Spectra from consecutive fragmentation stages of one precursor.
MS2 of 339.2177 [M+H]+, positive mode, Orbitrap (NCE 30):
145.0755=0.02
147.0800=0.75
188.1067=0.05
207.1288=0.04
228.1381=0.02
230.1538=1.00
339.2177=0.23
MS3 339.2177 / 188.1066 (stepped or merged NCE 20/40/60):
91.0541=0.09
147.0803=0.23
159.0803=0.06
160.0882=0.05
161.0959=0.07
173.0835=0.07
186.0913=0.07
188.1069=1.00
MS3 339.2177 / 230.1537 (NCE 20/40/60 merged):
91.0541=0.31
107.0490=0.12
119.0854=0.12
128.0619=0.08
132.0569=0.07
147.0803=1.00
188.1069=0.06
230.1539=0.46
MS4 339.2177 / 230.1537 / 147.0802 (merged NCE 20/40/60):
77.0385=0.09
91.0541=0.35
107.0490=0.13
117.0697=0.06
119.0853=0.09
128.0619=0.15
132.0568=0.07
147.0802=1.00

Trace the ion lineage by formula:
C20H27N4O+, minus C8H13N3 gives C12H14NO+
C20H27N4O+, minus C5H7N3 gives C15H20NO+, minus C5H9N gives C10H11O+
- Formula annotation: C20H26N4O
- Proposed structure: CN(c1ccncn1)C1CCN(CCc2ccc3c(c2)CCO3)CC1
